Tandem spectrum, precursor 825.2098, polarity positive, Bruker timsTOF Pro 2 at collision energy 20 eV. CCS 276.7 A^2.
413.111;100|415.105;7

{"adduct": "[2M+H]+", "neutral_mass": "412.1028", "formula": "C20H20N4O2S2", "rdbe": "13"}
